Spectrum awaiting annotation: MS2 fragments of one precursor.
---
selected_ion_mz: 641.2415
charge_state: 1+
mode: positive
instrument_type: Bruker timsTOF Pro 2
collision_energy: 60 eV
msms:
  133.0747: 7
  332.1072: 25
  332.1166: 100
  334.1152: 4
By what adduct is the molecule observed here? [2M+Na]+. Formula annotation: C13H19N5O2S. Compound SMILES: CCc1cc(NS(=O)(=O)c2cn(C(C)C)cn2)nc(C)n1.
